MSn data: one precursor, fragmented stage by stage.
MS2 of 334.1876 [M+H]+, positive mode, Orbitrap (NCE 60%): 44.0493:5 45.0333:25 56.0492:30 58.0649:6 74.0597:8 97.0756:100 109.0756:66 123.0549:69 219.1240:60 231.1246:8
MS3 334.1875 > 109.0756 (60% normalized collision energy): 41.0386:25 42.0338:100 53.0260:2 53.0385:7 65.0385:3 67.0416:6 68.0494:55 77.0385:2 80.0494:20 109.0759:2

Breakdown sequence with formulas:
C16H24N5O3+ -(C10H15N3O3)-> C6H9N2+
{"formula": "C16H23N5O3", "smiles": "CCc1cc(=O)n(CC(=O)NCCOC)c(-n2nc(C)cc2C)n1"}
